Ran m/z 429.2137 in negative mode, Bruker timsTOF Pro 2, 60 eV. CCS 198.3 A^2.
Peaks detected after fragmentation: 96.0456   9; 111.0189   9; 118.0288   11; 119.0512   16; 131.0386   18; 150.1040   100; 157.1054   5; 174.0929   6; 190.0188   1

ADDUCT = [M+HCOO]-
NEUTRAL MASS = 384.2161
FORMULA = C21H28N4O3
SMILES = COc1ccccc1C(=O)NC(C(=O)N1CCC(c2ccn[nH]2)CC1)C(C)C
